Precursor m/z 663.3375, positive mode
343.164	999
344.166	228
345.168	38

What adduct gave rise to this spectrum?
[2M+Na]+
MolecularFormula:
C17H24N2O4
Main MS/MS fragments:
343.164 C17H24N2NaO4+
Instrument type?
Bruker timsTOF Pro 2
Which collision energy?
stepped 20/40/60 eV
Collision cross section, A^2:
249.3
